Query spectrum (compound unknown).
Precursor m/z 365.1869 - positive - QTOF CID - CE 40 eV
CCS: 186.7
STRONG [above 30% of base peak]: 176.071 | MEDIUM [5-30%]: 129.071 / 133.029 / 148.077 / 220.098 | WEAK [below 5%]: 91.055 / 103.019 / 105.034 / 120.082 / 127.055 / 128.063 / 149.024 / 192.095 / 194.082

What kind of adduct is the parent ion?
[M+H]+
What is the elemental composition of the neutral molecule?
C22H24N2O3
Annotation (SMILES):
CN(C)C(=O)c1cccc(C(=O)N2CCOC3(CCc4ccccc43)C2)c1
